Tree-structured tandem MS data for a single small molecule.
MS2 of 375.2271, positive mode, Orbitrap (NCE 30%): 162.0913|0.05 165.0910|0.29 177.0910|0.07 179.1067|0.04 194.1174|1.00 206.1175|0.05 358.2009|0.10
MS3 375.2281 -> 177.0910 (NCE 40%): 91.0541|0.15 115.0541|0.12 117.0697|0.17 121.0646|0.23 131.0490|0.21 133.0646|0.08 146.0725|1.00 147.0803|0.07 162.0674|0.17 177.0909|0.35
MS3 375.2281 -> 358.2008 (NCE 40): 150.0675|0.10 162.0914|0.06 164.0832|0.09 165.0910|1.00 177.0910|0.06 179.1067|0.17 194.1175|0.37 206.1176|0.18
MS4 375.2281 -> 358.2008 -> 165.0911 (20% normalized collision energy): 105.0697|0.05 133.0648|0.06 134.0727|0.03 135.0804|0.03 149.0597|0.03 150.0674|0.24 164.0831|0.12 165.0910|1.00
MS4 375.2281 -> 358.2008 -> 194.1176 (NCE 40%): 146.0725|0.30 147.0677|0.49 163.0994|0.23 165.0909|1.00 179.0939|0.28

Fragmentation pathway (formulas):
C21H31N2O4+ -(C10H18N2O2)-> C11H13O2+
C21H31N2O4+ -(H3N)-> C21H28NO4+ -(C11H15NO2)-> C10H13O2+
C21H31N2O4+ -(H3N)-> C21H28NO4+ -(C10H12O2)-> C11H16NO2+
ADDUCT: [M+H]+
FORMULA: C21H30N2O4
SMILES: C(c1cc(OC)c(OC)cc1CCN)c1cc(OC)c(OC)cc1CCN
